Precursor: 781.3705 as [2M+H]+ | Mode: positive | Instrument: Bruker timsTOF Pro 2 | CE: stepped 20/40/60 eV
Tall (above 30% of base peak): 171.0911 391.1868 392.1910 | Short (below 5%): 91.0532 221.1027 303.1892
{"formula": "C21H22N6O2", "groups": "amide; lactam; benzene ring; pyridine; piperazine; imidazole", "smiles": "O=C1CN(c2ccnc(C(=O)NCc3ccc(Cn4ccnc4)cc3)c2)CCN1"}
